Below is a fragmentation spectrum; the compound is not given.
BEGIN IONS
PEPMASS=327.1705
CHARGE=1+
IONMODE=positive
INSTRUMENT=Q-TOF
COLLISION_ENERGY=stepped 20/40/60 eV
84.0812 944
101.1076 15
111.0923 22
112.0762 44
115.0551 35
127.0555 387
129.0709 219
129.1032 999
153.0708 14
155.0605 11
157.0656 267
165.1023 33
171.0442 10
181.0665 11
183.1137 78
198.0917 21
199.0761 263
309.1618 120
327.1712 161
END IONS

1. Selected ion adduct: [M+H]+
2. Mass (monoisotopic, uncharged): 326.1630
3. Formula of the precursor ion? C19H23N2O3+
4. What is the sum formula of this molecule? C19H22N2O3
5. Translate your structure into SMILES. O=C(CCOc1ccc2ccccc2c1)NC1CCCCNC1=O
